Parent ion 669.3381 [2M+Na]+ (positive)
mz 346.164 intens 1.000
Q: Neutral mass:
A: 323.1746
Q: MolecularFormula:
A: C18H21N5O
Q: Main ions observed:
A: 346.164 C18H21N5NaO+
Q: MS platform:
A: Bruker timsTOF Pro 2
Q: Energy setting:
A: 40 eV
Q: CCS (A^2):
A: 262.2
